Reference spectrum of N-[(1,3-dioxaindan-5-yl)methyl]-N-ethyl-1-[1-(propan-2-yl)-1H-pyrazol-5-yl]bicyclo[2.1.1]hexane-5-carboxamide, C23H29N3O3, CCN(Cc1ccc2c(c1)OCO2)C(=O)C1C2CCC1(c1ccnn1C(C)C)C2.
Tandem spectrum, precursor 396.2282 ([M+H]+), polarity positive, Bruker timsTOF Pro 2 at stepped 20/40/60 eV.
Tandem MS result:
strong (>30%): 135.045 396.230
medium (5-30%): 133.077 77.039
weak (<5%): 79.055 105.034
